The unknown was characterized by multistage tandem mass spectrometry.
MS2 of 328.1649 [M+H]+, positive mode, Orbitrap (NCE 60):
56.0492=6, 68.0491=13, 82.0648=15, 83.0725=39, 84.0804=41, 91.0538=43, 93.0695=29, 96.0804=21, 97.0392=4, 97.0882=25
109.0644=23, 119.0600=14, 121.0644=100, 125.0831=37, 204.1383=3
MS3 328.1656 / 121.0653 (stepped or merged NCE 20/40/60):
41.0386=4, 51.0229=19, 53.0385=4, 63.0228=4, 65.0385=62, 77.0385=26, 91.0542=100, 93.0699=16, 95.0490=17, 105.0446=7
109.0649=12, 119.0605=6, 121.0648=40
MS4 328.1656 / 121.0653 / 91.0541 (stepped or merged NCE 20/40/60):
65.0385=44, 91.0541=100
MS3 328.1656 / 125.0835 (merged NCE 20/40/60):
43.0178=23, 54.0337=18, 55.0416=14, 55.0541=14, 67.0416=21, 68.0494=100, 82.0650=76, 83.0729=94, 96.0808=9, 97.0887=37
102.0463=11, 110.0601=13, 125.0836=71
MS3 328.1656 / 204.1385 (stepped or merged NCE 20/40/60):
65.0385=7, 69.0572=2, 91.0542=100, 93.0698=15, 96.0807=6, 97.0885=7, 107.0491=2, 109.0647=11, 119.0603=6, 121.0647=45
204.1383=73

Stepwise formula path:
C18H22N3O3+, minus C10H13N3O2 gives C8H9O+, minus CH2O gives C7H7+
C18H22N3O3+, minus C11H11N2O2 gives C7H11NO+
C18H22N3O3+, minus C5H4N2O2 gives C13H18NO+
Give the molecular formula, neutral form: C18H21N3O3. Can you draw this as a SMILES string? Cc1ccccc1OCC(=O)N1CCCC(Oc2ccncn2)C1.
